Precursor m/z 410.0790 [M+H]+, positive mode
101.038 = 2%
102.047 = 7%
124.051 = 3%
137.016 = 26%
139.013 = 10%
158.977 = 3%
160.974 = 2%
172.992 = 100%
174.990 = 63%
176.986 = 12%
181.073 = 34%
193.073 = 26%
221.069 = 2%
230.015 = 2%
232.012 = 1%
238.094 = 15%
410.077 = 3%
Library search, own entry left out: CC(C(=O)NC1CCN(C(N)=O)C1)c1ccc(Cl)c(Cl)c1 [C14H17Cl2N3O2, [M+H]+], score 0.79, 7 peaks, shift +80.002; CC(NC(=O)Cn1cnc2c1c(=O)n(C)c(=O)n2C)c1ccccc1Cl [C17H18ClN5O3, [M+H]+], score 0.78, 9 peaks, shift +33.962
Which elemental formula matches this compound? C17H17Cl2N5O3
Ring/double-bond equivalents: 11
What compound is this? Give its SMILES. C(C(=O)NC(C)c1ccc(Cl)cc1Cl)n1cnc2c1c(=O)n(C)c(=O)n2C
MS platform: Bruker timsTOF Pro 2
Which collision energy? 40 eV
Collision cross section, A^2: 192.6
